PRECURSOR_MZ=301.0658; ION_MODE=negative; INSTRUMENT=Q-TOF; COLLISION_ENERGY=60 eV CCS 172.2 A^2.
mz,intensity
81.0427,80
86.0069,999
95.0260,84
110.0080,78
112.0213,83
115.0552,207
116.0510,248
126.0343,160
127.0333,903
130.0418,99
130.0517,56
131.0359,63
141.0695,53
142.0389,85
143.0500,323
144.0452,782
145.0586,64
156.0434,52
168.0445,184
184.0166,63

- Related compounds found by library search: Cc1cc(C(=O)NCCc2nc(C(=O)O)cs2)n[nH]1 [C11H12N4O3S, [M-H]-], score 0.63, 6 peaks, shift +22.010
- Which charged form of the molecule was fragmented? [M-H]-
- What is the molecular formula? C15H14N2O3S
- Translate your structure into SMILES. O=C(O)c1csc(CCNC(=O)C2Cc3ccccc32)n1
